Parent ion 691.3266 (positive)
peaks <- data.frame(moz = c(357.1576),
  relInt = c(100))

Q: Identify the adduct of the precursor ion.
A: [2M+Na]+
Q: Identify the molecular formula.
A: C21H22N2O2
Q: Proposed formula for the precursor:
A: C42H44N4NaO4+
Q: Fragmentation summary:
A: 357.1576 C21H22N2NaO2+
Q: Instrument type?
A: Bruker timsTOF Pro 2
Q: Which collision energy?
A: 20 eV
Q: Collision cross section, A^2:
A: 263.6
